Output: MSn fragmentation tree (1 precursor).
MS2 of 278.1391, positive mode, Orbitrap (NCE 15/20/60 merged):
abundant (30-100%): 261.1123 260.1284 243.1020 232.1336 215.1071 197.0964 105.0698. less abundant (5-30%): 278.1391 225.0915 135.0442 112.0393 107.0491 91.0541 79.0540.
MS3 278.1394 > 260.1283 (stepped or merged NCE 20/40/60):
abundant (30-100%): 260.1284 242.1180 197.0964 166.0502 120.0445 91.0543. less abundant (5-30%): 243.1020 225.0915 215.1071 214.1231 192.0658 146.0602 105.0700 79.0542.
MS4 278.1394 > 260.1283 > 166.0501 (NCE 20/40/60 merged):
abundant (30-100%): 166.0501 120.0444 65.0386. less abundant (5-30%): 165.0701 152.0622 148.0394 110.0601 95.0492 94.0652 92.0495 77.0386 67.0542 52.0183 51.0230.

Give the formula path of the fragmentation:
C15H20NO4+ -(H2O)-> C15H18NO3+ -(C7H10)-> C8H8NO3+
Question: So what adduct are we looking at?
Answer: [M+H]+
Question: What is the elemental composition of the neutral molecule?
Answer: C15H19NO4
Question: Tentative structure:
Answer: C1CC2CC3C1(C)OC(=O)C23CC(=O)C=C(C)C(N)=O
Question: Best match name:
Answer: Pinthunamide
